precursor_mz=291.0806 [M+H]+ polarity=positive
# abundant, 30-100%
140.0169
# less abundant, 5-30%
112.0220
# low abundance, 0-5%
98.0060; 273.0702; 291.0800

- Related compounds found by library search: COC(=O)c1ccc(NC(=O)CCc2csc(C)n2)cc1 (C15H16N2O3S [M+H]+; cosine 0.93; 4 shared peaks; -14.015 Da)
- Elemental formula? C14H14N2O3S
- Which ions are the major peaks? 140.0169 C6H6NOS+, 112.0220 C5H6NS+
- Which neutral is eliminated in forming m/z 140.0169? C8H9NO2
- Putative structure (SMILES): Cc1cc(NC(=O)CCc2cscn2)ccc1C(=O)O
- Instrument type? Bruker timsTOF Pro 2
- Collision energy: 20 eV
- CCS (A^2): 172.3
